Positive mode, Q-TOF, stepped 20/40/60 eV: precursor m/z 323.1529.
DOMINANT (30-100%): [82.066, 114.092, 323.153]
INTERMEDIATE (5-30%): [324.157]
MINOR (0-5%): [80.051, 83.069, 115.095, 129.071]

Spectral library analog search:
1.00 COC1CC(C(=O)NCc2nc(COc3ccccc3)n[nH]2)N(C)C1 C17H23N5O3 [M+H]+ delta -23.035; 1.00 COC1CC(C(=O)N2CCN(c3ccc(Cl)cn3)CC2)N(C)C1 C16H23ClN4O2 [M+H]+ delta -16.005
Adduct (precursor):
[M+H]+
Suggest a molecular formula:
C17H23ClN2O2
Molecular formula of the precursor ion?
C17H24ClN2O2+
Identify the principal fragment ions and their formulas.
114.092 C6H12NO+; 82.066 C5H8N+
Give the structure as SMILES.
COC1CC(C(=O)NCC2(c3cccc(Cl)c3)CC2)N(C)C1
